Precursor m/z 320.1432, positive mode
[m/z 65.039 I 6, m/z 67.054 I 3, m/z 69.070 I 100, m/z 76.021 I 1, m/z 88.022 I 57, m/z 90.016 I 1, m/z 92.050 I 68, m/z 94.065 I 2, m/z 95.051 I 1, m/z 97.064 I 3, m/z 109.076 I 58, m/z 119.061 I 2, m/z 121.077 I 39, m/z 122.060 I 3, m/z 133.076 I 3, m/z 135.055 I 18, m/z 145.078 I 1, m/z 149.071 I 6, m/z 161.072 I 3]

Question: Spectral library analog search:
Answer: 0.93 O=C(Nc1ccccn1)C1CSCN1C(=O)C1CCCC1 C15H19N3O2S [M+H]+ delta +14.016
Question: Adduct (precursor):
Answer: [M+H]+
Question: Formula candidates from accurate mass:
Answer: C9H21N9S2 (-0.7 ppm), C16H21N3O2S (+1.5 ppm), C15H23ClFNO3 (+2.7 ppm); 42 CHNOPSFCl formulas within 10 ppm
Question: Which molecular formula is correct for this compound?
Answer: C16H21N3O2S
Question: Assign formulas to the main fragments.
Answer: 109.076 C6H9N2+; 92.050 C6H6N+; 69.070 C5H9+
Question: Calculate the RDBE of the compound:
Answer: 8
Question: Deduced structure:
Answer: Cc1cccc(NC(=O)C2CSCN2C(=O)C2CCCC2)n1
Question: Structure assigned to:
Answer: 3-cyclopentanecarbonyl-N-(6-methylpyridin-2-yl)-1,3-thiazolidine-4-carboxamide
Question: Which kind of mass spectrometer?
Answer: Bruker timsTOF Pro 2
Question: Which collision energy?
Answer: 60 eV
Question: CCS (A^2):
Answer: 176.1
